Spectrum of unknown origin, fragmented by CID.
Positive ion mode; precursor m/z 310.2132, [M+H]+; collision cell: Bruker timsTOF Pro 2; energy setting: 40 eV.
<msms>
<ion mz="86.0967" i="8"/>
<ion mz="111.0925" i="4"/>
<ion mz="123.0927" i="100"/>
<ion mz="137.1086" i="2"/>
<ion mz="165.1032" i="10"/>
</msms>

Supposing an [M+H]+ ion, M works out to 310.2132 - 1.0073 = 309.2059 Da.
Formula: C16H27N3O3, +2.2 ppm, RDBE 5 (one of 14 candidates at 10 ppm).
Peak-by-peak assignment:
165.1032 C9H13N2O+, loss of C7H15NO2
123.0927 C7H11N2+, loss of C9H17NO3
111.0925 C6H11N2+, loss of C10H17NO3
86.0967 C5H12N+, loss of C11H16N2O3
Cleaved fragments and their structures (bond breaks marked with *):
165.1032 *C(=O)CCc1c(C)nn(C)c1C
123.0927 *Cc1c(C)nn(C)c1C
111.0925 *c1c(C)nn(C)c1C
86.0967 *NC(*)(C)CCC
The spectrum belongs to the C16H27N3O3 compound CCCC(C)(NC(=O)CCc1c(C)nn(C)c1C)C(=O)OC.
